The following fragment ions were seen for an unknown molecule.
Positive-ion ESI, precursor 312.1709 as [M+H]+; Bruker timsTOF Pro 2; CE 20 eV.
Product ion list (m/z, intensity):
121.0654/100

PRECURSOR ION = C18H22N3O2+
DIAGNOSTIC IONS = 121.0654 = methoxybenzyl
FORMULA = C18H21N3O2
RDBE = 10
GROUPS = amide, methoxy, benzene ring, pyrazole
SMILES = COc1ccc(Cn2nccc2NC(=O)CC2C=CCC2)cc1
NAME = 2-(cyclopent-2-en-1-yl)-N-{1-[(4-methoxyphenyl)methyl]-1H-pyrazol-5-yl}acetamide
